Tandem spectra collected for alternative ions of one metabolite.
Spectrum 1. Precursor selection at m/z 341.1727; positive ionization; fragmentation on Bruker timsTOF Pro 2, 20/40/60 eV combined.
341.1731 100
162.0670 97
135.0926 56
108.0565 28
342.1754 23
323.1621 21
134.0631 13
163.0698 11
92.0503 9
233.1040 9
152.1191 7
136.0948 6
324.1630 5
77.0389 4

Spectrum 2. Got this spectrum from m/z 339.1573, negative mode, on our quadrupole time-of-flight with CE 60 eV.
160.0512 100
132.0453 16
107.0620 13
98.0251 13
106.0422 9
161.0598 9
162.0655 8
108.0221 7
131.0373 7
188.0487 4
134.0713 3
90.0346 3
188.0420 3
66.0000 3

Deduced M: 340.1654 from 341.1727 as [M+H]+; 340.1646 from 339.1573 as [M-H]-.
1. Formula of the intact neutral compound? C17H20N6O2
2. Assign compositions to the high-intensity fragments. from the [M-H]- precursor, 162.0655 C8H8N3O-; 160.0512 C8H6N3O-; 134.0713 C7H8N3-; 107.0620 C6H7N2-; 106.0422 C5H4N3-
3. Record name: 2-{5-methyl-7-oxo-4H,7H-pyrazolo[1,5-a]pyrimidin-6-yl}-N-{2-[(6-methylpyridin-2-yl)amino]ethyl}acetamide
4. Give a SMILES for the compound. Cc1cccc(NCCNC(=O)Cc2c(C)[nH]c3ccnn3c2=O)n1
